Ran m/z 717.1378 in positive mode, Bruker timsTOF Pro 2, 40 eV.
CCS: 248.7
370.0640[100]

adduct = [2M+Na]+
neutral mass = 347.0740
formula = C16H14FN3O3S
smiles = COC(=O)c1sc2cccc(F)c2c1CNC(=O)c1nccn1C
